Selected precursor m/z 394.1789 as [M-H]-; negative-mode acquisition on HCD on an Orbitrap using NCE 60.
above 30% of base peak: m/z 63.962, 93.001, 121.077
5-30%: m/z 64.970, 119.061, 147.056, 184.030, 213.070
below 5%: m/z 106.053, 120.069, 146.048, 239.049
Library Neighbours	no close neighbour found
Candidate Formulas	C21H30ClNO4 (-0.4 ppm), C22H26ClN5 (-3.8 ppm), C22H25N3O4 (+4.2 ppm), C19H29N3O4S (-4.3 ppm); 41 CHNOPSFCl formulas within 5 ppm
Formula	C19H29N3O4S
Precursor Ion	C19H28N3O4S-
Groups	methoxy, aniline nitrogen, sulfonamide, urea, benzene ring
Smiles	CCS(=O)(=O)Nc1ccc(NC(=O)NC2C(C)C(OC)C23CCC3)cc1C
